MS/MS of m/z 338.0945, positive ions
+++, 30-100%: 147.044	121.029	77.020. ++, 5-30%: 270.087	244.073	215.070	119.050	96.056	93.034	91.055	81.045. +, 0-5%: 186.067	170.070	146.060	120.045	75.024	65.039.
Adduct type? [M+H]+. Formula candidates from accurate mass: C15H13F2N3O4 (-0.6 ppm), C11H12FN9OS (+0.8 ppm), C14H11N9S (+4.2 ppm); 88 CHNOPSFCl formulas within 10 ppm. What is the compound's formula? C15H13F2N3O4. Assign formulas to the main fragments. 147.044 C9H7O2+, 121.029 C7H5O2+, 77.020 C3H3F2+. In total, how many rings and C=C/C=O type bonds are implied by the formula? 10. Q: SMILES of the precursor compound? O=C(O)Cn1ccc(NC(=O)c2ccc(OC3CC3(F)F)cc2)n1. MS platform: Bruker timsTOF Pro 2. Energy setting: 60 eV. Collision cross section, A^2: 182.6.
